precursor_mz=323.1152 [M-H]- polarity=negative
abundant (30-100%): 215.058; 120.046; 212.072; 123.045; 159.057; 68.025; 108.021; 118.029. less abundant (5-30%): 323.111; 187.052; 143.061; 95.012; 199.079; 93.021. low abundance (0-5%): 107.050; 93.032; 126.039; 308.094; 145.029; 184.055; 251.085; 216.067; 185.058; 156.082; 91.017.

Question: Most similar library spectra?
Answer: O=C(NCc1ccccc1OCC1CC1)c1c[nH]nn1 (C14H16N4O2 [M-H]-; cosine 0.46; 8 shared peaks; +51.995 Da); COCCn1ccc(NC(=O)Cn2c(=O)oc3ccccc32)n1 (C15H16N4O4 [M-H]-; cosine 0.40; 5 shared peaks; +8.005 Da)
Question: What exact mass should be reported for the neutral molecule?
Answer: 324.1222
Question: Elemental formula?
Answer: C17H16N4O3
Question: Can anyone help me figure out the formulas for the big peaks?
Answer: 215.058 C10H7N4O2-; 212.072 C13H10NO2-; 120.046 C7H6NO-
Question: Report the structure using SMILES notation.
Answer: COc1ccccc1Oc1ccc(CNC(=O)c2c[nH]nn2)cc1
Question: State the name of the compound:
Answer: N-{[4-(2-methoxyphenoxy)phenyl]methyl}-1H-1,2,3-triazole-4-carboxamide
Question: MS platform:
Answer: Bruker timsTOF Pro 2
Question: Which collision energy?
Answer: 40 eV
Question: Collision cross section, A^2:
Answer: 194.5
